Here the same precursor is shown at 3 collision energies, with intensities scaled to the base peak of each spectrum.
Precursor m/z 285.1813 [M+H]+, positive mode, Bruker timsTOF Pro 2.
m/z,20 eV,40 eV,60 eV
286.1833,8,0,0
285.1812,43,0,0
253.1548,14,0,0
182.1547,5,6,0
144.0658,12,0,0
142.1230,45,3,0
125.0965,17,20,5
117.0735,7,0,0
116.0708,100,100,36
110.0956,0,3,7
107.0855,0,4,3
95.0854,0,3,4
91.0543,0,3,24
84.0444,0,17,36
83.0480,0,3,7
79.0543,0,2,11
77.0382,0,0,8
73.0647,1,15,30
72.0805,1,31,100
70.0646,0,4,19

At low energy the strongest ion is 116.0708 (C5H10NO2+), but at high energy 72.0805 (C4H10N+) outgrows it.
Suggest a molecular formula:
C14H24N2O4
Library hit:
methyl N-[1-({7,7-dimethyl-2-oxabicyclo[3.2.0]heptan-6-yl}carbamoyl)-1-methylethyl]carbamate
Report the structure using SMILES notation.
COC(=O)NC(C)(C)C(=O)NC1C2CCOC2C1(C)C
